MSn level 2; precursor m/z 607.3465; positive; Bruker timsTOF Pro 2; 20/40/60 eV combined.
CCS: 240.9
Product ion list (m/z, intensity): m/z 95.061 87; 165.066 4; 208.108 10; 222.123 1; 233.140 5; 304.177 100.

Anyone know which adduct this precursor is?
[2M+H]+
Formula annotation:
C15H21N5O2
SMILES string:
CCN(Cc1cnn(C)c1)C(=O)c1nn2c(c1C)OCCC2
